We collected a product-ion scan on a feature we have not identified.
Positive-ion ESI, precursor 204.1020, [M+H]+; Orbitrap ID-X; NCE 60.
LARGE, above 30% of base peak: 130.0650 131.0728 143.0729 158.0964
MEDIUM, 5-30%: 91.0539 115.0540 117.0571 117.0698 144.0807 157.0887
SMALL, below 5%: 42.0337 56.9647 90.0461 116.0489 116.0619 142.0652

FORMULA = C12H13NO2
SMILES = CC(C(=O)O)c1cn(C)c2ccccc12
NAME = 2-(1-methyl-1H-indol-3-yl)propanoic acid
